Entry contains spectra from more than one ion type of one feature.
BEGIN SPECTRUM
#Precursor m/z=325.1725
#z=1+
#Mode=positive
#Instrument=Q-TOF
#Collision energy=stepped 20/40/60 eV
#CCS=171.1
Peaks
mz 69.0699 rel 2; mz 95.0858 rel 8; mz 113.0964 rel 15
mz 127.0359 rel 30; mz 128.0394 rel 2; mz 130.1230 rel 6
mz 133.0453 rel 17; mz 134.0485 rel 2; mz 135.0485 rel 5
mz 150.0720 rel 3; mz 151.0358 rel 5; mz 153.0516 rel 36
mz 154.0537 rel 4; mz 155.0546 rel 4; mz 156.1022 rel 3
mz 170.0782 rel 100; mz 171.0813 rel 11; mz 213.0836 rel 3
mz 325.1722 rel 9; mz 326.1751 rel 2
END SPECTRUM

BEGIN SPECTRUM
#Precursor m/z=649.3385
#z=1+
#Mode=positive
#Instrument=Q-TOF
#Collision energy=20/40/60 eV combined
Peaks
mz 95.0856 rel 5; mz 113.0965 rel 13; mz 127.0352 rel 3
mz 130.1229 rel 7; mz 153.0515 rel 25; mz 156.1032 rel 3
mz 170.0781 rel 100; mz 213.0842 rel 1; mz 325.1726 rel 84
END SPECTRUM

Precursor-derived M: 324.1652 from 325.1725 as [M+H]+; 324.1656 from 649.3385 as [2M+H]+.
Empirical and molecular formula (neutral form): C17H22F2N2O2. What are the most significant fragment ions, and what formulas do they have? from the [2M+H]+ precursor, 325.1726 C17H23F2N2O2+; 170.0781 C9H10F2N+; 153.0515 C9H7F2+; 130.1229 C7H16NO+; 113.0965 C7H13O+. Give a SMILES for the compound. CC(NC(=O)NC1CC1c1cccc(F)c1F)C1CCOCC1.
